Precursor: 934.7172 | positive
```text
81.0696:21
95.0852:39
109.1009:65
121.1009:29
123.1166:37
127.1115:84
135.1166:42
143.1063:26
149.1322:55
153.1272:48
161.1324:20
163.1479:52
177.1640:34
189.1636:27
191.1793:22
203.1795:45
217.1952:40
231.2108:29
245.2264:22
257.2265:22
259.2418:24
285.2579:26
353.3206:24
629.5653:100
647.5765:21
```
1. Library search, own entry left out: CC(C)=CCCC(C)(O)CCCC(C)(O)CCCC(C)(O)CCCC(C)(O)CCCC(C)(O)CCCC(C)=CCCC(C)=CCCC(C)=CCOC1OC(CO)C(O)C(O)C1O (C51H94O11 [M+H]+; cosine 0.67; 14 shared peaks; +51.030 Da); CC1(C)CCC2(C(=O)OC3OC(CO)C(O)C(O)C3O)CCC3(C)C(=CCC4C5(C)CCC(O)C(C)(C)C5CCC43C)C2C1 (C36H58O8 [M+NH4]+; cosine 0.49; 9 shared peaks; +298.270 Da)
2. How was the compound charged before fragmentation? [M+NH4]+
3. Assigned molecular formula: C51H96O13
4. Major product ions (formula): 203.1795 C15H23+; 153.1272 C10H17O+; 149.1322 C11H17+; 127.1115 C8H15O+; 109.1009 C8H13+
5. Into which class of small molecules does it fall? Polyterpenoids
6. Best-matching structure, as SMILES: CC(C)=CCCC(C)(O)CCCC(C)(O)CCCC(C)(O)CCCC(C)(O)CCCC(C)(O)CCCC(C)(O)C(O)CCC(C)=CCCC(C)=CCOC1OC(CO)C(O)C(O)C1O
7. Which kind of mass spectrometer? Orbitrap ID-X
8. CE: NCE 20
